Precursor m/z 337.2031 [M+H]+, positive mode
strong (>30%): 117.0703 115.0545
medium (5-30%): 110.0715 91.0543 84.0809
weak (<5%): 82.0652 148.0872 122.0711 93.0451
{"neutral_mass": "336.1950", "formula": "C20H24N4O", "smiles": "Cc1ccc(NC2CCN(C(=O)C3CCc4ccccc43)CC2)nn1", "instrument": "Bruker timsTOF Pro 2", "collision_energy": "60 eV", "ccs": "172.7"}
